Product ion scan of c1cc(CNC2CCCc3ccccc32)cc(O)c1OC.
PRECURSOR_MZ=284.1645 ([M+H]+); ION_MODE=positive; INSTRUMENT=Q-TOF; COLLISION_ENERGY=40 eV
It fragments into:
77.0389,364 (C6H5+) / 79.0544,81 (C6H7+) / 91.0550,525 (C7H7+) / 93.0706,64 (C7H9+) / 103.0551,53 (C8H7+) / 104.0626,31 (C8H8+) / 105.0706,54 (C8H9+) / 117.0706,182 (C9H9+) / 119.0862,999 (C9H11+) / 121.0655,111 (C8H9O+) / 128.0625,24 (C10H8+) / 129.0705,81 (C10H9+) / 132.0579,116 (C9H8O+) / 145.0657,22 (C10H9O+) / 147.0813,879 (C10H11O+) / 164.1079,26 (C10H14NO+)
